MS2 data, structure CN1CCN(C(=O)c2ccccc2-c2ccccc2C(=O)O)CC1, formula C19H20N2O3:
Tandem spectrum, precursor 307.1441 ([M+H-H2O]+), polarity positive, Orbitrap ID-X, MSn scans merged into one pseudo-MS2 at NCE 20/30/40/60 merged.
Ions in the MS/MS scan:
  [42.034,45]
  [56.049,43]
  [70.065,41]
  [98.084,56]
  [127.086,206]
  [145.065,44]
  [151.054,53]
  [152.062,963]
  [153.070,605]
  [155.060,54]
  [169.065,57]
  [181.065,999]
  [237.031,52]
  [238.030,65]
  [307.145,248]
